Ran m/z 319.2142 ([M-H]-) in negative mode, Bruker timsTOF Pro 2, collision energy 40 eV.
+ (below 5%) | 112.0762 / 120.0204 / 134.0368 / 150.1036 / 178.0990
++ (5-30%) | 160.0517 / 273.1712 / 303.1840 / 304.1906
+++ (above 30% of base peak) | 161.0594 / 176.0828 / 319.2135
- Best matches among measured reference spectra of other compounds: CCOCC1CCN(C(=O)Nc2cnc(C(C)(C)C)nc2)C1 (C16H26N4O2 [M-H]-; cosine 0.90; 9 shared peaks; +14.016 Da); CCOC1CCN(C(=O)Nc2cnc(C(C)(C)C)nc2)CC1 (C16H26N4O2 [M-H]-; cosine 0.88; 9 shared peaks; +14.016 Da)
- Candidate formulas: C17H28N4O2 (+0.8 ppm), C15H33N2O3P (-4.4 ppm), C13H24N10 (+9.2 ppm), C17H33FO2S (+9.2 ppm); 13 CHNOPSFCl formulas within 10 ppm
- What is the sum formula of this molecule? C17H28N4O2
- Fragment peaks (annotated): 304.1906 C16H24N4O2-, 303.1840 C16H23N4O2-, 273.1712 C15H21N4O-, 176.0828 C9H10N3O-, 160.0517 C8H6N3O-
- Structure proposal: CCOCC1CCCN(C(=O)Nc2cnc(C(C)(C)C)nc2)C1
